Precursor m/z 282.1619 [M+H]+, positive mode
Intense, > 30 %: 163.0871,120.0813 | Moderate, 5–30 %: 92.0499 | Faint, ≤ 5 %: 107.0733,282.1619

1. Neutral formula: C14H20FN3O2
2. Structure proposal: Cc1cccnc1CCNC(=O)N1CC(F)CC1CO
3. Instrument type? Bruker timsTOF Pro 2
4. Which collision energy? stepped 20/40/60 eV
5. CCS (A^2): 165.1
